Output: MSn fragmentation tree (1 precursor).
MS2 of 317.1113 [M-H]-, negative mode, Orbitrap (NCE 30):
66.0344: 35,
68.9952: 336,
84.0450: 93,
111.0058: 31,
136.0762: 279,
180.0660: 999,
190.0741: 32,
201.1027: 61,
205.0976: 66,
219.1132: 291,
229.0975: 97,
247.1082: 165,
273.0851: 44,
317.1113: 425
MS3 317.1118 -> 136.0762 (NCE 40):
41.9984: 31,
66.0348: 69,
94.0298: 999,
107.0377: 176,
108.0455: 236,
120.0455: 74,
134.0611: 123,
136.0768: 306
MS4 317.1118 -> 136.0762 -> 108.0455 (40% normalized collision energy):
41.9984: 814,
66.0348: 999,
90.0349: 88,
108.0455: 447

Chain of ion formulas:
C14H16F3N2O3- -(C6H6F3NO2)-> C8H10NO- -(C2H4)-> C6H6NO-
1. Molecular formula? C14H17F3N2O3
2. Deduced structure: CC(C)c1ccc(C(=O)N2CCOC(C(F)(F)F)C2)c(=O)[nH]1
